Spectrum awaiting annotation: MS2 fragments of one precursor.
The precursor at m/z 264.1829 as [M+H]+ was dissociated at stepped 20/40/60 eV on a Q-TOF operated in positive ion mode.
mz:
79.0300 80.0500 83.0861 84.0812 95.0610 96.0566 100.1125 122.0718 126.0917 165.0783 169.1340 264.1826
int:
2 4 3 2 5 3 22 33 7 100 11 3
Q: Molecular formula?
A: C13H21N5O
Q: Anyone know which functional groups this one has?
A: aniline nitrogen; urea; piperidine; pyrimidine
Q: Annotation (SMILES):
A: N(CCNC(=O)N1CCCC(C)C1)c1ncccn1
Q: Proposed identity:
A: 3-methyl-N-{2-[(pyrimidin-2-yl)amino]ethyl}piperidine-1-carboxamide
